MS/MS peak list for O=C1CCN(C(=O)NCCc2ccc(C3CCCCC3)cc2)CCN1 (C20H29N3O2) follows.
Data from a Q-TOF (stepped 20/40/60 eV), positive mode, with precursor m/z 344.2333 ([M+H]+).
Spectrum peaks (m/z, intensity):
mz	I	assignment
115.087	100	C5H11N2O+
86.061	71	C4H8NO+
73.077	9	C3H9N2+
99.056	7	C4H7N2O+
98.061	6	C5H8NO+
344.234	5	C20H30N3O2+
187.148	4	C14H19+
105.070	3	C8H9+
Ion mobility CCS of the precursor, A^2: 184.0
